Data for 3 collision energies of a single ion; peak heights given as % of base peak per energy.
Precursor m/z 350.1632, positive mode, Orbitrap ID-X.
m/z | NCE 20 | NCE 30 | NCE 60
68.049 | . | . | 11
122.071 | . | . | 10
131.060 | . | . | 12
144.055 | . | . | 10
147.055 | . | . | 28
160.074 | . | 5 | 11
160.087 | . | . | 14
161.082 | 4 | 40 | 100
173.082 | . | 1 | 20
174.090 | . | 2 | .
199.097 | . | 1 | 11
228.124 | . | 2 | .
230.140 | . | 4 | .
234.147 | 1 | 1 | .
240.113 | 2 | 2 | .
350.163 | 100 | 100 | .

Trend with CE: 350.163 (C16H24N5O2S+) dominant early, 161.082 (C8H9N4+) dominant late.
State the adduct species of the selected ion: [M+H]+
What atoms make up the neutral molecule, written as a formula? C16H23N5O2S
Identify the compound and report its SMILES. CCCCS(=O)(=O)N1CCN(c2ccc(-n3cccc3)nn2)CC1
